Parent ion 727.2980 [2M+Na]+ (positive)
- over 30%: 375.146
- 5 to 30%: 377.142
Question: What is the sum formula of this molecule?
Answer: C18H25ClN2O3
Question: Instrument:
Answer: Bruker timsTOF Pro 2
Question: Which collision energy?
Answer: 20 eV
Question: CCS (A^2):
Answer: 249.1
